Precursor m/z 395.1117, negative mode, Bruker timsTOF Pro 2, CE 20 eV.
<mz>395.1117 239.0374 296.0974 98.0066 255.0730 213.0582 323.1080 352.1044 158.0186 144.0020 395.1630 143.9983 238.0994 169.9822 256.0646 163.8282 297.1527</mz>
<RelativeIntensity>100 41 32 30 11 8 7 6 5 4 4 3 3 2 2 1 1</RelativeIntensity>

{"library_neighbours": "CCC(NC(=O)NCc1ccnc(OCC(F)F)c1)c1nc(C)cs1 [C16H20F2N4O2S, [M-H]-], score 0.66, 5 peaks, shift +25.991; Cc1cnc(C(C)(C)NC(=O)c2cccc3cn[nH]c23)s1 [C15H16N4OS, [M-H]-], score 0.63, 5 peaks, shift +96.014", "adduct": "[M-H]-", "formula": "C18H22ClFN4OS", "name": "1-[1-(4-chloro-3-fluorophenyl)pyrrolidin-3-yl]-3-[2-(5-methyl-1,3-thiazol-2-yl)propan-2-yl]urea", "smiles": "c1(C(C)(C)NC(=O)NC2CCN(c3ccc(Cl)c(F)c3)C2)ncc(C)s1"}
